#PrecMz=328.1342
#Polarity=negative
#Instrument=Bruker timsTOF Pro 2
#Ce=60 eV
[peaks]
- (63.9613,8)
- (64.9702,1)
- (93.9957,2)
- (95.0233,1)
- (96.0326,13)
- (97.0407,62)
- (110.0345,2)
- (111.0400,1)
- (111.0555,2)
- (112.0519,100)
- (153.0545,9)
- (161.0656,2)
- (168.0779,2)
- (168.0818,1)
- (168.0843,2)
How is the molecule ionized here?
[M-H]-
Which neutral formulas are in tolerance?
C22H19NO2 (-0.3 ppm), C14H23N3O4S (+1.7 ppm), C15H24FN3S2 (+5.8 ppm), C15H24NO5P (+6.9 ppm), C10H16F5N7 (+8.3 ppm); 48 CHNOPSFCl formulas within 10 ppm
Formula:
C14H23N3O4S
Major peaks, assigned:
97.0407 C4H5N2O-, 96.0326 C4H4N2O-, 63.9613 O2S-
Which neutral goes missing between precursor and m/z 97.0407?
C10H17NO3S
Enter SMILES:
Cc1cc(NC(=O)CN(C)S(=O)(=O)CC2CCCCC2)no1
Proposed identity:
N-(5-methyl-1,2-oxazol-3-yl)-2-(N-methylcyclohexylmethanesulfonamido)acetamide
